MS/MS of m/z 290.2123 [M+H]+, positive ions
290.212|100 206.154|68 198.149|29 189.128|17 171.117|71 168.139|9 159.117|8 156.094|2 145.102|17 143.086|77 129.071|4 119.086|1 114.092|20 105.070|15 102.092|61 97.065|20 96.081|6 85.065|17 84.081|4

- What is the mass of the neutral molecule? 289.2042
- What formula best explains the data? C18H27NO2
- Note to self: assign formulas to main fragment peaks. 206.154 C13H20NO+, 171.117 C13H15+, 143.086 C11H11+
- Which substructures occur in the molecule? amide, benzene ring
- Please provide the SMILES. Cc1ccccc1C1(CNC(=O)CC(C)C)CCOCC1
- Name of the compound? 3-methyl-N-{[4-(2-methylphenyl)oxan-4-yl]methyl}butanamide
- Instrument: Bruker timsTOF Pro 2
- CE: 20 eV
- Collision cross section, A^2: 170.6
